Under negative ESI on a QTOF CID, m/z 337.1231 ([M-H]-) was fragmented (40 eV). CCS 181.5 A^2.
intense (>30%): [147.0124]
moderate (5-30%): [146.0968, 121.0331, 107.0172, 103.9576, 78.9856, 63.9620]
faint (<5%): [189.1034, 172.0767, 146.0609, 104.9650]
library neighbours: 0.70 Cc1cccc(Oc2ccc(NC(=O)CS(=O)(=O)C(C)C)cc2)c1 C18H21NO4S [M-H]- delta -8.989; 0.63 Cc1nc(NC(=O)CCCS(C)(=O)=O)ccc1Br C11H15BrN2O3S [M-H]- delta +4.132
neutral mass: 338.1300
candidate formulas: C16H22N2O4S (+1.0 ppm), C19H19ClN4 (+1.6 ppm), C11H20ClF5N4 (+2.1 ppm), C13H23ClF4O3 (+9.4 ppm); 66 CHNOPSFCl formulas within 10 ppm
formula: C16H22N2O4S
fragments: 189.1034 C11H13N2O-, 147.0124 C5H7O3S-, 146.0968 C10H12N-, 121.0331 C4H9O2S-, 107.0172 C3H7O2S-, 103.9576 C2O3S-, 78.9856 CH3O2S-, 63.9620 O2S-
smiles: CC(C)S(=O)(=O)CC(=O)N1CCNC(=O)CC1c1ccccc1
